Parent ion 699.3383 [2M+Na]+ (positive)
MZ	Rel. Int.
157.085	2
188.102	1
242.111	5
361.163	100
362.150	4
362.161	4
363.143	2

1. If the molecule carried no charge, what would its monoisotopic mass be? 338.1743
2. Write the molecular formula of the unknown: C19H22N4O2
3. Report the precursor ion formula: C38H44N8NaO4+
4. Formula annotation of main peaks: 361.163 C19H22N4NaO2+
5. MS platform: Bruker timsTOF Pro 2
6. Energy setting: 60 eV
7. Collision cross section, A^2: 269.2
